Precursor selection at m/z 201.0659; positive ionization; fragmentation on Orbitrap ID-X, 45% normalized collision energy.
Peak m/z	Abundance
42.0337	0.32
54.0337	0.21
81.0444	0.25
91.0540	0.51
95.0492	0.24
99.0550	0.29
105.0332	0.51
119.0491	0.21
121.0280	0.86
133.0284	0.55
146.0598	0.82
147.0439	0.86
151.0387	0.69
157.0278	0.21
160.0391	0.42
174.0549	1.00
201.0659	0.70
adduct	[M+H-H2O]+
candidate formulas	C11H10N2O3 (+0.2 ppm), C7H14F3O2P (+3.8 ppm), C6H13F3N2OS (-4.0 ppm), C6H11ClN6O (+4.1 ppm); 6 CHNOPSFCl formulas within 5 ppm
formula	C11H10N2O3
groups	carboxylic acid, benzene ring, pyrazole
smiles	Cn1cc(Oc2ccccc2C(=O)O)cn1
